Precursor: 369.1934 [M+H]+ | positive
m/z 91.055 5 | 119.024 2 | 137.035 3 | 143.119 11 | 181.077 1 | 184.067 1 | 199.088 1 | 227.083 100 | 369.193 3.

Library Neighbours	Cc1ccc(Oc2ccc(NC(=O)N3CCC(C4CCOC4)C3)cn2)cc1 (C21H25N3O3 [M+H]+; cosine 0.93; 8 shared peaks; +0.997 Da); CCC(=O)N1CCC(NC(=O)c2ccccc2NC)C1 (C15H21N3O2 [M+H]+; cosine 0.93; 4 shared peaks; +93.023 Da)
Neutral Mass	368.1848
Formula	C20H24N4O3
Smiles	Cc1ccc(Oc2ccc(NC(=O)N3CCN4CCOCC4C3)cn2)cc1
Instrument	Bruker timsTOF Pro 2
Collision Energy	stepped 20/40/60 eV
Ccs	200.6
